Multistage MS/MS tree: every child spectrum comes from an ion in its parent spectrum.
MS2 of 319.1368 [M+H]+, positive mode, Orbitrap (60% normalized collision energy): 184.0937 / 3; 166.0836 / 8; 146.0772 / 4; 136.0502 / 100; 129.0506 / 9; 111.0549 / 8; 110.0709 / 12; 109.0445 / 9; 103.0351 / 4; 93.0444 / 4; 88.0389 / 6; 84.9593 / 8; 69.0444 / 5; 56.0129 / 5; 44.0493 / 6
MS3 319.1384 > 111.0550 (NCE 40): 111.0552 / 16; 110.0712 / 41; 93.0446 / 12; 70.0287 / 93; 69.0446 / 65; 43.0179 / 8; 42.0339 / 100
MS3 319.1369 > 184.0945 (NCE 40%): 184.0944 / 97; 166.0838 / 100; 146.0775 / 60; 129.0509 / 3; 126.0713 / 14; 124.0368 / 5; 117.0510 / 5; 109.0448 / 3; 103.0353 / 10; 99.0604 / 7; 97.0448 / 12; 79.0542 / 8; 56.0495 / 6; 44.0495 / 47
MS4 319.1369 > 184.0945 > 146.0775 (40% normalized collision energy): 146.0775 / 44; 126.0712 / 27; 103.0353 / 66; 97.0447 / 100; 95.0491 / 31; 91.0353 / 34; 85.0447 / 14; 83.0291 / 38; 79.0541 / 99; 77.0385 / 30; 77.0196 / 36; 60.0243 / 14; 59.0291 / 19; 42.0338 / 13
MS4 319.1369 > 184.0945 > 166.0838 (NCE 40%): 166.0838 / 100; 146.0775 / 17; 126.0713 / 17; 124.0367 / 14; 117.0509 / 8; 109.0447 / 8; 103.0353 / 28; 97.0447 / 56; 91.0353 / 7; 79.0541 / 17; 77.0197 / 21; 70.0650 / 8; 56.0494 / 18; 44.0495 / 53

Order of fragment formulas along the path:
C13H18F3N4O2+ -(C8H11F3N2O)-> C5H7N2O+
C13H18F3N4O2+ -(C6H5N3O)-> C7H13F3NO+ -(FH3O)-> C7H10F2N+
C13H18F3N4O2+ -(C6H5N3O)-> C7H13F3NO+ -(H2O)-> C7H11F3N+
Anyone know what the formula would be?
C13H17F3N4O2
Report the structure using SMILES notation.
n1ccc(NC(=O)N2CCCC(O)(C(F)(F)F)CC2)nc1C
